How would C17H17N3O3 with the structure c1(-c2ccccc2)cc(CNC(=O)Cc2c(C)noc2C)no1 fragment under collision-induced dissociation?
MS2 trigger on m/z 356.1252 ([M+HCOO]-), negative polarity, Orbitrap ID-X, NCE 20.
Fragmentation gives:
+++, >30%: [44.998 144.045 [C9H6NO-]]
++, 5-30%: [310.120 [C17H16N3O3-]]
